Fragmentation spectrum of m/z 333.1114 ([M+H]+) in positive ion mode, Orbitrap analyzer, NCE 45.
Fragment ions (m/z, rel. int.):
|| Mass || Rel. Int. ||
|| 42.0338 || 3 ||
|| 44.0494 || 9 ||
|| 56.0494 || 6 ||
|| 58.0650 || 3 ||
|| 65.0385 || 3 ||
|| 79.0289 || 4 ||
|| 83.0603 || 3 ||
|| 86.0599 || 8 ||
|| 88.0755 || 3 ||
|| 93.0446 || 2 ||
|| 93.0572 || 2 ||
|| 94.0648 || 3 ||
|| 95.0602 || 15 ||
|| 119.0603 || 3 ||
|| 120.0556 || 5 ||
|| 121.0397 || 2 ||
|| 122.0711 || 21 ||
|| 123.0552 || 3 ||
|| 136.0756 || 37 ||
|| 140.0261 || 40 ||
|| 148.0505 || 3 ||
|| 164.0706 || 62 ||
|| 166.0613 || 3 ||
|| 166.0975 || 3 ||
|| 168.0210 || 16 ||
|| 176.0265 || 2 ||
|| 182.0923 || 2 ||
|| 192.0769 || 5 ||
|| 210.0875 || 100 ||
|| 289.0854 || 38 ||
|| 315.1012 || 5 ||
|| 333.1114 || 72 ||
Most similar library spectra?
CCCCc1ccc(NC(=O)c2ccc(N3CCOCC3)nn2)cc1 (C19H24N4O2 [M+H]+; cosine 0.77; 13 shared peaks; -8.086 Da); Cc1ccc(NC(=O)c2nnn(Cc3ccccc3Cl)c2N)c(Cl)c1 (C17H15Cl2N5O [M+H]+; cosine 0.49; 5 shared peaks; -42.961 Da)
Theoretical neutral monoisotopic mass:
332.1040
What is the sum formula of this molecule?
C16H17ClN4O2
Molecular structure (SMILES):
Cc1ccc(NC(=O)c2ccc(N3CCOCC3)nn2)cc1Cl
